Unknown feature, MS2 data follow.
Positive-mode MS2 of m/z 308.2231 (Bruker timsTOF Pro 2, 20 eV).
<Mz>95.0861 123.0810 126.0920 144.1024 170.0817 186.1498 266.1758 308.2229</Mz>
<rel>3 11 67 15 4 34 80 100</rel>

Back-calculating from [M+H]+, 308.2231 - 1.0073 yields a neutral mass of 307.2158 Da.
Formula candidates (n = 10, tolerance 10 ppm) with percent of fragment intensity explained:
C11H29N7OS +1.3 ppm, 70%
C18H29NO3 +3.5 ppm, 100%
C16H31F2NS +4.2 ppm, 41%
C12H30N5O2P +6.9 ppm, 93%
C11H26FN7O2 +8.5 ppm, 56%
C18H29NO3 accounts for the largest share of fragment intensity and is selected (+3.5 ppm, RDBE 5).
Fragment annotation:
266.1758 C15H24NO3+, loss of propene (C3H6)
186.1498 C10H20NO2+, loss of C8H10O
144.1024 C7H14NO2+, loss of C11H16O
126.0920 C7H12NO+, loss of C11H18O2
123.0810 C8H11O+, loss of C10H19NO2
Structure: CC(C)OC(=O)CC1CCCN(C(=O)CC2=CCCCC2)C1 (C18H29NO3).
The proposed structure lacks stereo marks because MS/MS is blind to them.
